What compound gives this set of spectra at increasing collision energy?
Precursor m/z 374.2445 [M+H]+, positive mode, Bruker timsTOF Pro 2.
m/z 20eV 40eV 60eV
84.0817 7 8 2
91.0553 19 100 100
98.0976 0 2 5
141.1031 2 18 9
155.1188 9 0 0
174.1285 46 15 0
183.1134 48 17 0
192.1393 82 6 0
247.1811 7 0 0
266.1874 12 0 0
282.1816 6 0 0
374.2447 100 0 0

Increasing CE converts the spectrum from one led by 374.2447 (C21H32N3O3+) to one led by 91.0553 (C7H7+).
1. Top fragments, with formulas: 266.1874 C14H24N3O2+, 192.1393 C12H18NO+, 183.1134 C9H15N2O2+, 174.1285 C12H16N+, 141.1031 C7H13N2O+, 91.0553 C7H7+
2. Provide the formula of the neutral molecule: C21H31N3O3
3. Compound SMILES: C1CN(C(=O)NCC2CCN(C(C)=O)CC2)CCC1OCc1ccccc1
